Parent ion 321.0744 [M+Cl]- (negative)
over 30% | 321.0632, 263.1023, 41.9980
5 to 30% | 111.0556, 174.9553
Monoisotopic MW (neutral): 286.1053. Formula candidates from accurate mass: C11H20F2O4S (-0.1 ppm), C13H18O7 (-0.9 ppm), C7H19FN6OS2 (+1.5 ppm), C12H13F3N4O (+3.0 ppm), C12H21F3S2 (+4.6 ppm); 19 CHNOPSFCl formulas within 5 ppm. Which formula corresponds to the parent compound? C13H18O7. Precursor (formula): C13H18ClO7-. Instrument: Orbitrap ID-X. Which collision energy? merged NCE 15/20/60.
